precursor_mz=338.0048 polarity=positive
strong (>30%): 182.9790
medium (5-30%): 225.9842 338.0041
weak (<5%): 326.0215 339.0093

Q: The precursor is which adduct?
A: [M+Na]+
Q: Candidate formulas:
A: C13H14ClNO2S2 (+0.4 ppm), C12H10ClNO7 (+3.2 ppm), C14HF4N5 (-3.9 ppm), C11H11ClN3O4P (-6.3 ppm), C19H9NS2 (-6.5 ppm); 76 CHNOPSFCl formulas within 10 ppm
Q: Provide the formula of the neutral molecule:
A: C13H14ClNO2S2
Q: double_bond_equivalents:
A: 7
Q: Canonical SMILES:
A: COc1ccc(Cl)cc1CS(=O)Cc1csc(C)n1
Q: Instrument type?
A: Bruker timsTOF Pro 2
Q: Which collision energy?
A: 20 eV
Q: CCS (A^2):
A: 170.3
